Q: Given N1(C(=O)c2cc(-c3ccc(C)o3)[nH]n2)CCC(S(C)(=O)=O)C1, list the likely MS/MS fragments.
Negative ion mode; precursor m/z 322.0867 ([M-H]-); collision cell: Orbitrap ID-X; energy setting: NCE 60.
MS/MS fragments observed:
41.9981 ... 7
63.9619 ... 100
78.9853 ... 95
106.0293 ... 2
147.0558 ... 2
200.0822 ... 3
